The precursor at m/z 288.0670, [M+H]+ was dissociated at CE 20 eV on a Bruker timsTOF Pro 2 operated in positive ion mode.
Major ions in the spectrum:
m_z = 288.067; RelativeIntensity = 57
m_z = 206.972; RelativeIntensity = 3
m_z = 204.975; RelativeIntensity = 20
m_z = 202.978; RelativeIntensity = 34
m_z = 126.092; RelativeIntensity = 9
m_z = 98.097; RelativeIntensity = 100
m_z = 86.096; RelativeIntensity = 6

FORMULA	C12H15Cl2N3O
GROUPS	amide, tertiary amine, pyridine, piperidine, aryl chloride
SMILES	O=C(CN1CCCCC1)Nc1ncc(Cl)cc1Cl
